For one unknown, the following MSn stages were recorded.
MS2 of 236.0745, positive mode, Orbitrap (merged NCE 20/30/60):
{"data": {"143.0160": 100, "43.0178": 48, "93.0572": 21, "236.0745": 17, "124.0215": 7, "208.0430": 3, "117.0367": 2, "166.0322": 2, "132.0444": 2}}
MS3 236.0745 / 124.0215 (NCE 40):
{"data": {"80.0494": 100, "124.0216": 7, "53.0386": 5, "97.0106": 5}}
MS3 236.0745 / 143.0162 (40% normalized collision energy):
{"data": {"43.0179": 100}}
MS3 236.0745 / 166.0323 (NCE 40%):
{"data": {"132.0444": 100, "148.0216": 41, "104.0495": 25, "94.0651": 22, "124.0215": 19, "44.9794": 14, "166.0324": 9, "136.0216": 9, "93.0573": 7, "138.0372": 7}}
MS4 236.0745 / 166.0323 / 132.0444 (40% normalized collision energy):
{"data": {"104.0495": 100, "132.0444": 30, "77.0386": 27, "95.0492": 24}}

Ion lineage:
C12H14NO2S+, minus C6H8O2 gives C6H6NS+
C12H14NO2S+, minus C6H7N gives C6H7O2S+
C12H14NO2S+, minus C4H6O gives C8H8NOS+, minus H2S gives C8H6NO+
adduct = [M+H]+
formula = C12H13NO2S
name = Carboxin
smiles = CC1=C(C(=O)Nc2ccccc2)SCCO1
